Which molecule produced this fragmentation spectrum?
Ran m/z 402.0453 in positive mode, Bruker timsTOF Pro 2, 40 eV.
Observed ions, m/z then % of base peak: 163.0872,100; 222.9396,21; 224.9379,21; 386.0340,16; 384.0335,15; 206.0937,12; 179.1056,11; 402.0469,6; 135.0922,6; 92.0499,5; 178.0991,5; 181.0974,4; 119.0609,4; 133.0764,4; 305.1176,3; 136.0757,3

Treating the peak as [M+H]+ leaves a neutral of 402.0453 - 1.0073 = 401.0380 Da.
Allowing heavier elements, C18H16BrN3O3 fits at +1.3 ppm (RDBE 12).
Interpretation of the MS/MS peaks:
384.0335 C18H15BrN3O2+, loss of water (H2O)
222.9396 C9H4BrO2+, loss of C9H13N3O
206.0937 C10H12N3O2+, loss of C8H5BrO
163.0872 C9H11N2O+, loss of C9H6BrNO2
135.0922 C8H11N2+, loss of C10H6BrNO3
Fragment-to-structure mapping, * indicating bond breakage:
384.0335 *CCN(CC*)c1ccc(NC(=O)c2cc3cccc(Br)c3o2)nc1
222.9396 *C(=O)c1cc2cccc(Br)c2o1
206.0937 *C(=O)Nc1ccc(N2CCOCC2)cn1
163.0872 *c1ccc(N2CCOCC2)cn1
Hence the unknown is O=C(Nc1ccc(N2CCOCC2)cn1)c1cc2cccc(Br)c2o1, corresponding to C18H16BrN3O3.
